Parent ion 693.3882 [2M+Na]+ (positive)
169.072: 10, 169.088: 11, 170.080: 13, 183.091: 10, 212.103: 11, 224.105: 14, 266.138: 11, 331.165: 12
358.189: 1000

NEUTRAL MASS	335.1998
FORMULA	C21H25N3O
SMILES	CC1CCc2ccccc2N1C(=O)CN(Cc1ccccn1)C1CC1
INSTRUMENT	Bruker timsTOF Pro 2
COLLISION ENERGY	60 eV
CCS	262.4
